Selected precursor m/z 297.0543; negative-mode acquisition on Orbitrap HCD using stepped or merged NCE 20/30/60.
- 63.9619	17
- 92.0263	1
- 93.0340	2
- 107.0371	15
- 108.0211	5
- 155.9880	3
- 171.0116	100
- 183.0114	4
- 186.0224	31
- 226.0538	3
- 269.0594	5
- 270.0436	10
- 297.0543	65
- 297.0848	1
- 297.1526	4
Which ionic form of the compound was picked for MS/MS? [M-H]-. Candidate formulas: C13H7FN6O2 (+0.4 ppm), C7H14F4N2O4S (+1.8 ppm), C12H14N2O5S (-2.6 ppm), C12H11F5O3 (-4.2 ppm); 32 CHNOPSFCl formulas within 5 ppm. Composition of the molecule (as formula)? C12H14N2O5S. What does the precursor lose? CHN (hydrogen cyanide) to 270.0436; CO (carbon monoxide) to 269.0594. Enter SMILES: COc1ccc(S(=O)(=O)NC2CCC(=O)NC2=O)cc1.
